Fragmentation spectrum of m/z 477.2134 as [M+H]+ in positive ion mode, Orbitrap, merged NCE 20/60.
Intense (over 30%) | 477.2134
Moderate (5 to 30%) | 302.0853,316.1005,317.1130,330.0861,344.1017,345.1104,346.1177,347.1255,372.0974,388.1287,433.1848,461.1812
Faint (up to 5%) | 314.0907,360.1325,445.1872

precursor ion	C26H29N4O5+
fragments	461.1812 C25H25N4O5+; 372.0974 C21H14N3O4+; 344.1017 C20H14N3O3+
formula	C26H28N4O5
rdbe	15
class	Pyridines and derivatives / Phenylpyridines
smiles	COCCCNC(=O)c1cc(-c2ccc(OC)c(OC)c2)nc2n[nH]c(-c3ccc(OC)cc3)c12
